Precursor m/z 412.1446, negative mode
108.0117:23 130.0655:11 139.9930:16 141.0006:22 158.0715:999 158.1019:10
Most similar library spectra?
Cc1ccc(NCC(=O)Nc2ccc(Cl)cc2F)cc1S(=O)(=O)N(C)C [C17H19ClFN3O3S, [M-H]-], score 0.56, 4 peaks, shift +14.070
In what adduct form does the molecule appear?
[M-H]-
Uncharged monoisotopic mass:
413.1522
Candidate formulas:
C18H25F2N5S2 (-0.2 ppm), C19H25ClFN3O4 (+0.3 ppm), C20H23N5O3S (-0.7 ppm), C14H29Cl2N7OS (-3.0 ppm); 68 CHNOPSFCl formulas within 5 ppm
Which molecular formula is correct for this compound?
C20H23N5O3S
What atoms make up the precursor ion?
C20H22N5O3S-
Enter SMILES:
c1(-c2cc(C)n(CCNC(=O)c3ccc(S(=O)(=O)N(C)C)cc3)n2)cccnc1
Instrument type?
Orbitrap ID-X
Collision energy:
NCE 60
